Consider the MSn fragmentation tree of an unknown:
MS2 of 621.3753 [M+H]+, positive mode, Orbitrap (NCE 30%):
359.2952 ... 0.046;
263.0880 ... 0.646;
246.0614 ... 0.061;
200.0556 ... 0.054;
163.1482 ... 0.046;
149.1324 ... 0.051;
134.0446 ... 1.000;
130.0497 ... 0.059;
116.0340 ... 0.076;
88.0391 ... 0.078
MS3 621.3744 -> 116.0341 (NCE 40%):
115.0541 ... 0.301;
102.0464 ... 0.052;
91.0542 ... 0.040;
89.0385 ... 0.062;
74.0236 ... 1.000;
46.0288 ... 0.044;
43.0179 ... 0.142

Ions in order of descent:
C33H53N2O9+ -(C29H47NO6)-> C4H6NO3+
1. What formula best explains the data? C33H52N2O9
2. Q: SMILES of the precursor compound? CC(CCC(=O)O)C1CCC2C3CCC4CC(OC(=O)C(CC(=O)O)NC(=O)CCC(N)C(=O)O)CCC4(C)C3CCC12C
3. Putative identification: GSTO-IN-2
